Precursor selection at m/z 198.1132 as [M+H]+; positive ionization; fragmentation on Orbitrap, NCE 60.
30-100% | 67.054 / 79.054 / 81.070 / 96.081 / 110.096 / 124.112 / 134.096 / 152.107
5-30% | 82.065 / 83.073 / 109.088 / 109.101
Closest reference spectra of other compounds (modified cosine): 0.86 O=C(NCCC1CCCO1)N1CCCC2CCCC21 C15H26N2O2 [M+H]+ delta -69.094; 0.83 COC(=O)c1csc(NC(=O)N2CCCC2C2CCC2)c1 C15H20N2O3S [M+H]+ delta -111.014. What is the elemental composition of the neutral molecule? C10H15NO3. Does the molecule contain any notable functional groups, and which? carboxylic acid, lactam, pyrrolidine. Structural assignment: C1CCC2(C(=O)O)CCCN2C(=O)C1.
